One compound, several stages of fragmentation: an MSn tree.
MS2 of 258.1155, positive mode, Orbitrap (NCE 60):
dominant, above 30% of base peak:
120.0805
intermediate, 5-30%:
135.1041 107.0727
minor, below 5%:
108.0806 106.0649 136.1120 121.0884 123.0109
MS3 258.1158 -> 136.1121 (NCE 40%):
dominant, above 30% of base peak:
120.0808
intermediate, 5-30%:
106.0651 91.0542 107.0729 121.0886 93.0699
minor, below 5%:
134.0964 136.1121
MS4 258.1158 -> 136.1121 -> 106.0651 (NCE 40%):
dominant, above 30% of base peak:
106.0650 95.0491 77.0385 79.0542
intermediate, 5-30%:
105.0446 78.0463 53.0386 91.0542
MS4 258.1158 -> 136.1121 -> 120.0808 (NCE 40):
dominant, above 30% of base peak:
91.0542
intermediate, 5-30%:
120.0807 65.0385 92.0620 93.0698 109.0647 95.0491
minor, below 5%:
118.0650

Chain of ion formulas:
C12H20NO3S+ -(C3H6O3S)-> C9H14N+ -(C2H6)-> C7H8N+
C12H20NO3S+ -(C3H6O3S)-> C9H14N+ -(CH4)-> C8H10N+
adduct: [M+H]+
formula: C12H19NO3S
smiles: c1c(C)cccc1N(CC)CCCS(=O)(=O)O
